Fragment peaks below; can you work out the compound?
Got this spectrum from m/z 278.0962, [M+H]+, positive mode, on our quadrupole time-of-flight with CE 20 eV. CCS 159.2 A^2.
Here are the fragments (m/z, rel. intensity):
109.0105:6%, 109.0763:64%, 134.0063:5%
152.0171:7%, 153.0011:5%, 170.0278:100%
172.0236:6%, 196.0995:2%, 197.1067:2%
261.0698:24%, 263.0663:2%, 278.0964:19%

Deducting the [M+H]+ adduct from the precursor gives 278.0962 - 1.0073 = 277.0889 Da.
Accurate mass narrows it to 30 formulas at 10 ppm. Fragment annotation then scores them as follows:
C11H9F2N7 +0.6 ppm, 84%
C13H15N3O2S +1.5 ppm, 96%
C10H16FN3O3S -2.6 ppm, 85%
C8H10F3N7O -3.5 ppm, 74%
C13H12FN3O3 +9.6 ppm, 74%
With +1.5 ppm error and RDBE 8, C13H15N3O2S fits the fragments better than the alternatives.
Fragment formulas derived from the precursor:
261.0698 C13H13N2O2S+, loss of ammonia (H3N)
170.0278 C7H8NO2S+, loss of C6H8N2
153.0011 C7H5O2S+, loss of C6H11N3
152.0171 C7H6NOS+, loss of C6H10N2O
134.0063 C7H4NS+, loss of C6H12N2O2
109.0763 C6H9N2+, loss of C7H7NO2S
109.0105 C6H5S+, loss of C7H11N3O2
Assign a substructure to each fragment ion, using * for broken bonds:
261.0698 *Cc1ccccc1S(=O)(=O)Nc1cnccc1C
170.0278 *S(=O)(=O)c1ccccc1CN
153.0011 *Cc1ccccc1S(*)(=O)=O
109.0763 *Nc1cnccc1C
This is 2-(aminomethyl)-N-(4-methylpyridin-3-yl)benzene-1-sulfonamide (C13H15N3O2S): n1ccc(C)c(NS(=O)(=O)c2ccccc2CN)c1
